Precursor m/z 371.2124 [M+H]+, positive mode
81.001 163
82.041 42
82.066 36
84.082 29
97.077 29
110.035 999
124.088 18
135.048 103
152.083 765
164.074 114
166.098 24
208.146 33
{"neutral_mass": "370.2039", "formula": "C17H30N4O3S", "fragments": "164.074 C6H14NO2S+, 152.083 C7H10N3O+, 135.048 C5H11O2S+, 82.066 C5H8N+, 81.001 CH5O2S+", "smiles": "CC(C)Cn1ncc(NC(=O)N2CCS(=O)(=O)CC(C)C2)c1C(C)C", "instrument": "Bruker timsTOF Pro 2", "collision_energy": "60 eV"}
